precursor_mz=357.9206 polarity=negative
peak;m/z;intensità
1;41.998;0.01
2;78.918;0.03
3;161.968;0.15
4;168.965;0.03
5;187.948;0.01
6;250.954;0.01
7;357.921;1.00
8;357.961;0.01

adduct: [M-H]-
neutral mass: 358.9285
formula: C12H10BrNO3S2
groups: amide; sulfonamide; benzene ring; thiophene; aryl bromide
smiles: O=C(Cc1ccc(Br)cc1)NS(=O)(=O)c1cccs1
instrument: Orbitrap ID-X
collision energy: NCE 20%
